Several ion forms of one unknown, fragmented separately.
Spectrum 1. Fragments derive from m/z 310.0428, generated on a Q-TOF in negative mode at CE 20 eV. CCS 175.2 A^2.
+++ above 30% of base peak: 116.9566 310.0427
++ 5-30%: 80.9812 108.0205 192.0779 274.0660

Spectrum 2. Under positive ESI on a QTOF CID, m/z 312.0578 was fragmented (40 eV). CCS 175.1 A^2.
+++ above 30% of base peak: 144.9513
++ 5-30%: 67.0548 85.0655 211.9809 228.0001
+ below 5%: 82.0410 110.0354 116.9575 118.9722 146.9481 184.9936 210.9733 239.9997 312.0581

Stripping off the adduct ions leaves 311.0501 from 310.0428 as [M-H]-; 311.0505 from 312.0578 as [M+H]+.
So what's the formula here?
C13H14ClN3O2S
Peak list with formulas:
from the [M+H]+ precursor, 228.0001 C8H7ClN3OS+, 144.9513 C5H2ClOS+, 85.0655 C5H9O+, 67.0548 C5H7+
Structure, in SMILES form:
O=C(Nc1cnn(CC2CCCO2)c1)c1ccc(Cl)s1
Compound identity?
5-chloro-N-{1-[(oxolan-2-yl)methyl]-1H-pyrazol-4-yl}thiophene-2-carboxamide
